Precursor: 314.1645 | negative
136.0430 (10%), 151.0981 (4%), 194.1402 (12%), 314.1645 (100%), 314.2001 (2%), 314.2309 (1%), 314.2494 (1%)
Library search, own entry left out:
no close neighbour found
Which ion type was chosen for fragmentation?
[M-H]-
What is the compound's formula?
C13H25N5O2S
SMILES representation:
CCCCS(=O)(=O)NCCNc1cc(NCC)nc(C)n1
Which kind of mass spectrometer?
Orbitrap ID-X
Energy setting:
20% (normalized)
